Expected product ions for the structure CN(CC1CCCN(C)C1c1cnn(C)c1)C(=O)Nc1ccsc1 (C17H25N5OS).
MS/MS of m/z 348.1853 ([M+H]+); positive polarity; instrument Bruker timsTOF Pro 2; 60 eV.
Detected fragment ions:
mass/charge,abundance,annotation
95.061,100,C5H7N2+
135.092,31,C8H11N2+
108.081,24,C7H10N+
94.066,23,C6H8N+
120.068,20,C7H8N2+
119.061,18,C7H7N2+
110.097,10,C7H12N+
106.066,10,C7H8N+
149.107,10,C9H13N2+
121.076,10,C7H9N2+
107.073,9,C7H9N+
93.058,8,C6H7N+
77.039,8,C6H5+
98.007,7,C4H4NS+
79.055,7,C6H7+
126.001,6,C5H4NOS+
